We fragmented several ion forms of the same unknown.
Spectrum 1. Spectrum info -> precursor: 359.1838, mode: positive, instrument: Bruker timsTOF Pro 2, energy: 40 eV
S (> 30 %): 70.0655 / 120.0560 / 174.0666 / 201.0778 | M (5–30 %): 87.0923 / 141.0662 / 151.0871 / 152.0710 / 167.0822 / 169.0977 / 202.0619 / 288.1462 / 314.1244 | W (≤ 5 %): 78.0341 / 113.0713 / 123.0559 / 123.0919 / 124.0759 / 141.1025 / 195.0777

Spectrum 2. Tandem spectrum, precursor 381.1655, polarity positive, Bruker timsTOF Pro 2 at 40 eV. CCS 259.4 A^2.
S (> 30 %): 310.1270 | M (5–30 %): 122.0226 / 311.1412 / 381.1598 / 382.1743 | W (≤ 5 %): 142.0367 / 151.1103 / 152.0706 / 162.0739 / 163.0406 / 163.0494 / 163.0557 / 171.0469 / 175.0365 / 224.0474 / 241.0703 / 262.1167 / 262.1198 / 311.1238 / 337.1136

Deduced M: 358.1765 from 359.1838 as [M+H]+; 358.1763 from 381.1655 as [M+Na]+.
- Top-ranked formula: C17H22N6O3
- Fragment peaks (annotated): from the [M+Na]+ precursor, 337.1136 C15H16N5NaO3+, 310.1270 C14H17N5NaO2+, 241.0703 C10H10N4NaO2+, 122.0226 C6H4NO2+
- Output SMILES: CCNC(=O)N1CCC(NC(=O)CCc2nc(-c3ccccn3)no2)C1
